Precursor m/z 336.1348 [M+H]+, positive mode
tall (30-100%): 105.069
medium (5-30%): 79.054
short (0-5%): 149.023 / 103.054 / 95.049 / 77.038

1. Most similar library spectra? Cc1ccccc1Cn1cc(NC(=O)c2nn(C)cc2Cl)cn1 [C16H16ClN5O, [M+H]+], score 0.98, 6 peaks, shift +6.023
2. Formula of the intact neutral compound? C19H17N3O3
3. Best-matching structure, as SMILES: Cc1ccccc1Cn1ccc(NC(=O)c2ccc3c(c2)OCO3)n1
4. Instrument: Orbitrap ID-X
5. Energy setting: 60% (normalized)
